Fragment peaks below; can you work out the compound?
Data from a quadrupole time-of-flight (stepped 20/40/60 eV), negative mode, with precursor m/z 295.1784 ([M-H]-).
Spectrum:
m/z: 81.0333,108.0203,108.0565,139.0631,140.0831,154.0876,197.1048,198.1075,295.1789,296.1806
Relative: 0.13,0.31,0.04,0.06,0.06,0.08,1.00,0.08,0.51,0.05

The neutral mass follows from [M-H]- as 295.1784 + 1.0073 = 296.1857 Da.
With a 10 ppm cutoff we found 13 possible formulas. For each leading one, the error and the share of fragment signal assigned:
C12H29N2O4P -2.8 ppm, 81%
C14H24N4O3 +2.8 ppm, 93%
C13H29ClN2O3 -3.4 ppm, 76%
C12H26F2N4S +3.6 ppm, 67%
Taking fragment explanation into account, C14H24N4O3 ranks highest (+2.8 ppm; RDBE 5).
Observed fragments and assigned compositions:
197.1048 C8H13N4O2-, loss of C6H10O
154.0876 C8H12NO2-, loss of C6H11N3O
140.0831 C6H10N3O-, loss of C8H13NO2
139.0631 C5H7N4O-, loss of C9H16O2
108.0565 C5H6N3-, loss of C9H17NO3
108.0203 C4H2N3O-, loss of C10H21NO2
81.0333 C5H5O-, loss of C9H18N4O2
Rough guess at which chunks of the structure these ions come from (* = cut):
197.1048 *NCC(=O)Nc1ccn(CCOC)n1
154.0876 *C(=O)CNC(=O)CC(C)(C)C
140.0831 *Nc1ccn(CCOC)n1
139.0631 *NCC(=O)Nc1ccn(*)n1
It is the C14H24N4O3 compound drawn as n1c(NC(=O)CNC(=O)CC(C)(C)C)ccn1CCOC.
